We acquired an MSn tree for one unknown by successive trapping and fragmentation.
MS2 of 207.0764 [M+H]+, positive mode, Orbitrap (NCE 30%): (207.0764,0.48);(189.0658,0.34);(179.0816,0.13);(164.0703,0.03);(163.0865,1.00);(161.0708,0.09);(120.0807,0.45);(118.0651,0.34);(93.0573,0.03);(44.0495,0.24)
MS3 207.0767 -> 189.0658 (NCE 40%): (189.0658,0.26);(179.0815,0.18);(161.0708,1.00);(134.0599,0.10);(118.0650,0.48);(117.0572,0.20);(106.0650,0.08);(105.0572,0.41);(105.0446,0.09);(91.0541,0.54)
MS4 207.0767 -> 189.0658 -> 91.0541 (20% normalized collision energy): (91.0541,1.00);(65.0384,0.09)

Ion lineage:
C10H11N2O3+ -(H2O)-> C10H9N2O2+
{"formula": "C10H10N2O3", "smiles": "O=C(O)c1ccc(N2CCNC2=O)cc1"}
